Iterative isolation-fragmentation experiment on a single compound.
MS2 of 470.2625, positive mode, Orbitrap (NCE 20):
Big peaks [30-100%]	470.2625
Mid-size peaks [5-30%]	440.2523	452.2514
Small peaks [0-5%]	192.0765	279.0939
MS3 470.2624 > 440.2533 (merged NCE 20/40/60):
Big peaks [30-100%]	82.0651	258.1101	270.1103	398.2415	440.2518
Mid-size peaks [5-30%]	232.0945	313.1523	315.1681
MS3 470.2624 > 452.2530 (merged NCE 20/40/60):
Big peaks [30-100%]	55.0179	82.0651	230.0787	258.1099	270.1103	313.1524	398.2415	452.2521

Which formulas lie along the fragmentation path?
C22H32N9O3+ -(CH2O)-> C21H30N9O2+
C22H32N9O3+ -(H2O)-> C22H30N9O2+
adduct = [M+H]+
formula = C22H31N9O3
smiles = CCn1nc(C2CCN(C(=O)CCO)CC2)nc1-c1cnc(N)c(-c2nnc(C(C)(C)C)o2)n1
